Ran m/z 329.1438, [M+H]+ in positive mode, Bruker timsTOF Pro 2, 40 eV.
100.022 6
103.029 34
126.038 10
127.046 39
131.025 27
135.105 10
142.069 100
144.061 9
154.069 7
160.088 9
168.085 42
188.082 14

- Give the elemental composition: C17H20N4OS
- Deduce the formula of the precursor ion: C17H21N4OS+
- Main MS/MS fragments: 168.085 C9H14NS+, 142.069 C7H12NS+, 131.025 C7H3N2O+, 127.046 C6H9NS+, 103.029 C6H3N2+
- Structure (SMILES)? Cc1nc(C(C)C)sc1C(C)N(C)C(=O)c1ccc(C#N)cn1
